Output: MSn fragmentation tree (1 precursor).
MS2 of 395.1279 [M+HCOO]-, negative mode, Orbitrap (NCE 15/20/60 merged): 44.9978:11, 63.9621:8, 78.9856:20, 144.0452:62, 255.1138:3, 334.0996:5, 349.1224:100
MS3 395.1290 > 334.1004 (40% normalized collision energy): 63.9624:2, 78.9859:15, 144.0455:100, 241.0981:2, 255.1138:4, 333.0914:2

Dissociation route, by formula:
C18H23N2O6S- -(C2H5O2)-> C16H18N2O4S-
1. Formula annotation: C17H22N2O4S
2. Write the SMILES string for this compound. COc1ccc2[nH]cc(CC(=O)N3CCC(CS(C)(=O)=O)C3)c2c1
